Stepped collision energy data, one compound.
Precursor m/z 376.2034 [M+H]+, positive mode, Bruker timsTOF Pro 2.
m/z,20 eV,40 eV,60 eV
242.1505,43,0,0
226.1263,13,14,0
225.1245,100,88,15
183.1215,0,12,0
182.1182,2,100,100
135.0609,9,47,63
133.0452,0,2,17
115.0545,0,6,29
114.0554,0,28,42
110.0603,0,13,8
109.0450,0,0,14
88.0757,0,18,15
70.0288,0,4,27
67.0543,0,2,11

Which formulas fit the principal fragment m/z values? 242.1505 C11H20N3O3+, 225.1245 C11H17N2O3+, 135.0609 C9H8F+, 133.0452 C9H6F+, 115.0545 C9H7+, 114.0554 C5H8NO2+, 110.0603 C6H8NO+, 109.0450 C7H6F+
Formula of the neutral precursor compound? C20H26FN3O3
Please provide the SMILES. O=C(NC1CCc2c(F)cccc21)N1CCC(C(=O)N2CCOCC2)CC1
